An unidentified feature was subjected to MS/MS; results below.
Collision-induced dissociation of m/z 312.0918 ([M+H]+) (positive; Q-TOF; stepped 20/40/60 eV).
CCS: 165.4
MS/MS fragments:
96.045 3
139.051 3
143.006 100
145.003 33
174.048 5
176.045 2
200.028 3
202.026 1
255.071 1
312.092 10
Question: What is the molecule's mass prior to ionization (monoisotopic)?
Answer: 311.0837
Question: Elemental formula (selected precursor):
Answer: C14H16ClFN3O2+
Question: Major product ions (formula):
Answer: 200.028 C9H8ClFNO+; 174.048 C8H10ClFN+; 143.006 C7H5ClF+
Question: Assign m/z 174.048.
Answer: C8H10ClFN+
Question: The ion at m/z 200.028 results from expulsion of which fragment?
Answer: C5H8N2O
Question: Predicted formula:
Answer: C14H15ClFN3O2
Question: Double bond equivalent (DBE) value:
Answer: 8
Question: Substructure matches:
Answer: urea, benzene ring, aryl fluoride, aryl chloride
Question: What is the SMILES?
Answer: Cc1cc(CNC(=O)N(C)Cc2c(F)cccc2Cl)on1
